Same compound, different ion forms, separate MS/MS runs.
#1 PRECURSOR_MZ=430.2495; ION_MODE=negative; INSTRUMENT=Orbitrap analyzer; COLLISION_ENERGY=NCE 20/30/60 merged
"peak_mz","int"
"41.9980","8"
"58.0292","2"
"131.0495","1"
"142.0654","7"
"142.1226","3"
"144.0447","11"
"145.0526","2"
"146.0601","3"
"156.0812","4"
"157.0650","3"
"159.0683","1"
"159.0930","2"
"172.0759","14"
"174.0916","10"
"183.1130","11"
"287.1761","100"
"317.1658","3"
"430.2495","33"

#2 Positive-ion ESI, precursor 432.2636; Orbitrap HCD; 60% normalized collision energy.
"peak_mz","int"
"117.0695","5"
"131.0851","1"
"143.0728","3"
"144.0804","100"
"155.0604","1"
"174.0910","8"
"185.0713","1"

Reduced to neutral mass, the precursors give 431.2568 from 430.2495 as [M-H]-; 431.2563 from 432.2636 as [M+H]+.
Formula: C27H33N3O2
Fragments: from the [M-H]- precursor, 287.1761 C17H23N2O2-, 183.1130 C9H15N2O2-, 174.0916 C11H12NO-, 172.0759 C11H10NO-, 144.0447 C9H6NO-
Smiles: CC(C)CCNC(=O)C1(C)CCc2ccccc2C(=O)N1CCc1c[nH]c2ccccc12
